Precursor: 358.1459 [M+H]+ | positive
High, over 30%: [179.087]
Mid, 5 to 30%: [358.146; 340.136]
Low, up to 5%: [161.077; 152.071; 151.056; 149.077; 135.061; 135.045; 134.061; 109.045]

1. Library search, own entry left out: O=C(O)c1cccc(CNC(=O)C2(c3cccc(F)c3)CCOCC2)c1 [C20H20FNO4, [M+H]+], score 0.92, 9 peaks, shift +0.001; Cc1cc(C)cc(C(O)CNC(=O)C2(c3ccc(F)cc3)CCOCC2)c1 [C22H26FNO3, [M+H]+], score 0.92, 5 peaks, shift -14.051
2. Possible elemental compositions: C20H20FNO4 (+2.8 ppm), C12H19N7O6 (-3.0 ppm), C18H22F3NOS (+3.4 ppm), C11H25FN5O3PS (-3.8 ppm), C14H21FN5O3P (+5.7 ppm); 70 CHNOPSFCl formulas within 10 ppm
3. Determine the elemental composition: C20H20FNO4
4. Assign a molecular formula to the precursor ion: C20H21FNO4+
5. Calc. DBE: 11
6. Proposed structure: O=C(O)c1cccc(CNC(=O)C2(c3ccc(F)cc3)CCOCC2)c1
7. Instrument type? Bruker timsTOF Pro 2
8. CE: 20 eV
9. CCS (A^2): 178.9
